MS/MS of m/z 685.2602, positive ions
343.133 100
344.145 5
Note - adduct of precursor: [2M+H]+
Which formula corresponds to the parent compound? C16H18N6OS
Which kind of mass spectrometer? Bruker timsTOF Pro 2
Which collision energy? 20 eV
CCS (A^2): 253.0
